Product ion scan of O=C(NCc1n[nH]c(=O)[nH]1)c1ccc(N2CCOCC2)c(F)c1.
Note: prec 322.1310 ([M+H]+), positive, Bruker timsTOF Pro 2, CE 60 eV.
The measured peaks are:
77.039 = 213, 95.030 = 179 "C6H4F+", 103.055 = 176, 108.037 = 172 "C7H5F+"
109.045 = 725 "C7H6F+", 116.051 = 358, 117.058 = 195, 122.041 = 537 "C7H5FN+"
124.056 = 266 "C7H7FN+", 135.049 = 275, 136.033 = 146, 136.056 = 418 "C8H7FN+"
138.072 = 207 "C8H9FN+", 152.088 = 125 "C9H11FN+", 180.082 = 219 "C10H11FNO+", 208.078 = 1000 "C11H11FNO2+"
